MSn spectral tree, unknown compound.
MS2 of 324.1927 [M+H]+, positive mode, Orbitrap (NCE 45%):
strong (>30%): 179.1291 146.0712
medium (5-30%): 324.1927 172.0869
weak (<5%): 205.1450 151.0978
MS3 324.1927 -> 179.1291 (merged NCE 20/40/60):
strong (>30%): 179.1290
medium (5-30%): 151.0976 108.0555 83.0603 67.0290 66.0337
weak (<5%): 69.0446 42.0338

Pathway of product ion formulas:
C17H22N7+ -(C8H7N3)-> C9H15N4+
FORMULA: C17H21N7
SMILES: CCNc1cc(C)nc(N2CCN(c3cc(C#N)ccn3)CC2)n1
